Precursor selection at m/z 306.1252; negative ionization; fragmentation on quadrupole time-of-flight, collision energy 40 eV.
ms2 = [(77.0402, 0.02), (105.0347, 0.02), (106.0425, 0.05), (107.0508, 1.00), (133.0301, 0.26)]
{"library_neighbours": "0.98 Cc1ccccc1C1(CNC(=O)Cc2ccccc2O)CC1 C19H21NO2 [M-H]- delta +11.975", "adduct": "[M-H]-", "neutral_mass": "307.1321", "formula": "C18H17N3O2", "fragments": "133.0301 C8H5O2-; 107.0508 C7H7O-", "smiles": "Oc1ccccc1CC(=O)NCc1ccc(-n2cccn2)cc1"}
